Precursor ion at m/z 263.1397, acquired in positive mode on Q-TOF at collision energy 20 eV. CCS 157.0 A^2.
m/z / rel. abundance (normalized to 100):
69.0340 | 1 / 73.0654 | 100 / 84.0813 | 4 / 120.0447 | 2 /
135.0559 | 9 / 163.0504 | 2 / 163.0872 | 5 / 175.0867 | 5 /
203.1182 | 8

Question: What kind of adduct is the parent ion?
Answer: [M+H]+
Question: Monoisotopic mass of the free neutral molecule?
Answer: 262.1317
Question: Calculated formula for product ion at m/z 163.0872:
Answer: C9H11N2O+
Question: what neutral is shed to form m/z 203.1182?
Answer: C2H4O2
Question: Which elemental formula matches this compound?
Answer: C14H18N2O3
Question: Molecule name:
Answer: 3-(3-ethoxyphenyl)-5-(2-methoxypropan-2-yl)-1,2,4-oxadiazole
Question: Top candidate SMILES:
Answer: CCOc1cccc(-c2noc(C(C)(C)OC)n2)c1
